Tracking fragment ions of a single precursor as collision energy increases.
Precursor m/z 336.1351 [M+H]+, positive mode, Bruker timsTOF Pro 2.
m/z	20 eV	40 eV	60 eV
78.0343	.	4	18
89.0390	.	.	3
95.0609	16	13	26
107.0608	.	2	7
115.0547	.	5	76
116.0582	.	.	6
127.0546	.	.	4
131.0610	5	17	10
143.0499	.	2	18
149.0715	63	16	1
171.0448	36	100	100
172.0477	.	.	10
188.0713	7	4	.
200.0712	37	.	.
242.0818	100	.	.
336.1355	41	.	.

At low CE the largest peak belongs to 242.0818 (C14H12NO3+); by high CE, 171.0448 (C11H7O2+) is largest.
{"formula": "C19H17N3O3", "name": "3-[(3-phenylfuran-2-yl)formamido]-N-(pyridin-2-yl)propanamide", "smiles": "c1cccc(NC(=O)CCNC(=O)c2occc2-c2ccccc2)n1"}
